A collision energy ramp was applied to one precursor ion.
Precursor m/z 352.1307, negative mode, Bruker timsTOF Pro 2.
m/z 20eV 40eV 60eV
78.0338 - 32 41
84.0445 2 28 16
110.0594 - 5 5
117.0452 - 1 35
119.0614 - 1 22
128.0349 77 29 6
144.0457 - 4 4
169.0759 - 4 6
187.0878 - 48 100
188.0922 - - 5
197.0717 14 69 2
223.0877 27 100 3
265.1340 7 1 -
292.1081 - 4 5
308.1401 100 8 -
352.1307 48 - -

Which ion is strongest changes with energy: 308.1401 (C18H18N3O2-) at the low end, 187.0878 (C11H11N2O-) at the high end.
Adduct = [M-H]-
Formula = C19H19N3O4
Name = 1-({1-[4-(pyridine-4-amido)phenyl]ethyl}carbamoyl)cyclopropane-1-carboxylic acid
Smiles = CC(NC(=O)C1(C(=O)O)CC1)c1ccc(NC(=O)c2ccncc2)cc1
